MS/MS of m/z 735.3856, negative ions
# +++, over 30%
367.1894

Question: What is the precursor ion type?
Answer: [2M-H]-
Question: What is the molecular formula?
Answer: C19H24N6O2
Question: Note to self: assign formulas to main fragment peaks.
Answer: 367.1894 C19H23N6O2-
Question: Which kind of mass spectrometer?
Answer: Bruker timsTOF Pro 2
Question: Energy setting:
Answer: 40 eV
Question: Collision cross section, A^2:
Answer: 272.7
